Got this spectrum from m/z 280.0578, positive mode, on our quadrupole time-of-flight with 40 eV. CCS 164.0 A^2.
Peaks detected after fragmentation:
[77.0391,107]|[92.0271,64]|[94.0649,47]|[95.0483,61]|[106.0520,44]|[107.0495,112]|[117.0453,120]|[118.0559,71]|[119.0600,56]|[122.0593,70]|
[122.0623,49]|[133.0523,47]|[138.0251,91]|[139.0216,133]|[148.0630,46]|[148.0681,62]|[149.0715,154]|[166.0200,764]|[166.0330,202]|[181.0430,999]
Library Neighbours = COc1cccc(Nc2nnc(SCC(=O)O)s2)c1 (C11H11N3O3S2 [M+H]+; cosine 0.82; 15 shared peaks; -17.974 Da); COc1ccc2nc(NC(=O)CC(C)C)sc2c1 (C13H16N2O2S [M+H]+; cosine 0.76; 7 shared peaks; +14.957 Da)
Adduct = [M+H]+
Neutral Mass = 279.0500
Formula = C12H13N3OS2
Precursor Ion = C12H14N3OS2+
Fragments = 122.0593 C7H8NO+, 107.0495 C7H7O+, 95.0483 C6H7O+, 94.0649 C6H8N+, 77.0391 C6H5+
Diagnostic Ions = 77.0391 = phenyl
Smiles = n1nc(Nc2cccc(OC)c2)sc1SCC=C
Name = N-(3-methoxyphenyl)-5-(prop-2-en-1-ylsulfanyl)-1,3,4-thiadiazol-2-amine
